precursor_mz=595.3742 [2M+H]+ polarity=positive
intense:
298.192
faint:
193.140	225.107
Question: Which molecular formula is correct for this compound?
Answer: C18H23N3O
Question: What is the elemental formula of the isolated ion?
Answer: C36H47N6O2+
Question: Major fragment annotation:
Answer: 298.192 C18H24N3O+
Question: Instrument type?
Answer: Bruker timsTOF Pro 2
Question: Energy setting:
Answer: 20 eV
Question: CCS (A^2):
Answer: 242.4
